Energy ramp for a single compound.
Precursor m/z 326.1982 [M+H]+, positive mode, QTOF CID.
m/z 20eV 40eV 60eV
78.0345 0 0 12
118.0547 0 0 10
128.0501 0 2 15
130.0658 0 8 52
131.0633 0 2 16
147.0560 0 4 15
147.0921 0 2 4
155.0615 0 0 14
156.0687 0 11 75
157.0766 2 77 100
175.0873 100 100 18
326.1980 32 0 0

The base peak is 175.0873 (C10H11N2O+) when the collision energy is low and 157.0766 (C10H9N2+) when it is high.
1. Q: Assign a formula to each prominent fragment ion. 175.0873 C10H11N2O+; 157.0766 C10H9N2+; 156.0687 C10H8N2+; 155.0615 C10H7N2+; 147.0560 C8H7N2O+; 130.0658 C9H8N+; 128.0501 C9H6N+; 118.0547 C7H6N2+
2. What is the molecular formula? C18H23N5O
3. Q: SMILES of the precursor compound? c1ccc(C(=O)N2CCC(n3cc(C)cn3)C2)c(N2CCCC2)n1
